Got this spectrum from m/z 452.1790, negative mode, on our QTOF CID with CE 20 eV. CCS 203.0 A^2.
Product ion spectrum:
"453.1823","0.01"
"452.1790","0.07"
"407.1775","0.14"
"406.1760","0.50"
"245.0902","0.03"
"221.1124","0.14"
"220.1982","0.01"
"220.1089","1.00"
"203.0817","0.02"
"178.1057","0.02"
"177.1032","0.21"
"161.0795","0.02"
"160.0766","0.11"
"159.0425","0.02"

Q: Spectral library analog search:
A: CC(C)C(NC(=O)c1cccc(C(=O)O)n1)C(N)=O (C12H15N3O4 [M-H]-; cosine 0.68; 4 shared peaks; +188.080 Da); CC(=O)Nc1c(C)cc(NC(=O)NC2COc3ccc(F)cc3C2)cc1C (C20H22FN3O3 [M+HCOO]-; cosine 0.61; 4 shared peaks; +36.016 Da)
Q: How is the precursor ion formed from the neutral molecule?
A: [M+HCOO]-
Q: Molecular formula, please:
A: C21H24F3N3O2
Q: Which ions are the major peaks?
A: 406.1760 C21H23F3N3O2-, 245.0902 C11H12F3N2O-, 220.1089 C11H14N3O2-, 177.1032 C10H13N2O-, 160.0766 C10H10NO-
Q: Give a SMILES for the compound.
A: CNC(=O)C(Cc1ccccc1)NC(=O)NC(C)Cc1ccc(C(F)(F)F)cc1
